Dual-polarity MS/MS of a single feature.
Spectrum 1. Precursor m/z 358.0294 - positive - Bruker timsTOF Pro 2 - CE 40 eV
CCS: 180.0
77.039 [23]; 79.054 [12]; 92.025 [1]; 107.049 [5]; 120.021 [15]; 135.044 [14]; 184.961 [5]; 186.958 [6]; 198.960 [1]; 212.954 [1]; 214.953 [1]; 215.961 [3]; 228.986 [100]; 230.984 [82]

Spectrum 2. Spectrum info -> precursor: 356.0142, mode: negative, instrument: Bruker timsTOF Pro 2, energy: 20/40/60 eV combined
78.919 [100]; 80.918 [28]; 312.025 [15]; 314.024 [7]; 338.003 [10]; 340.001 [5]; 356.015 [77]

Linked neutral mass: 357.0221 from 358.0294 as [M+H]+; 357.0215 from 356.0142 as [M-H]-
- Which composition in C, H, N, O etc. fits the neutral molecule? C14H16BrNO5
- Fragment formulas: from the [M+H]+ precursor, 228.986 C9H10BrO2+; 184.961 C7H6BrO+; 135.044 C8H7O2+; 107.049 C7H7O+; 77.039 C6H5+
- What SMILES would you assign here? COc1cc(CNC(=O)C2CC2C(=O)O)cc(Br)c1OC
- Identity: 2-{[(3-bromo-4,5-dimethoxyphenyl)methyl]carbamoyl}cyclopropane-1-carboxylic acid
